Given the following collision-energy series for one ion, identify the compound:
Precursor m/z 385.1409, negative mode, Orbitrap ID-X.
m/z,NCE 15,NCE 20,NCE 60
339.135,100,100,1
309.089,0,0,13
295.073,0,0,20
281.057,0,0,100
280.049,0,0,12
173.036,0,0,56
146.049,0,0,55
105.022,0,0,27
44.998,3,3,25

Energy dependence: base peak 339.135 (C19H19N2O4-) at low CE -> 281.057 (C15H9N2O4-) at high CE.
Adduct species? [M+HCOO]-. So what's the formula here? C19H20N2O4. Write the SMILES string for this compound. CCOc1cc(C(=O)Nc2ccc3c(c2)CC(=O)N3)ccc1OCC.
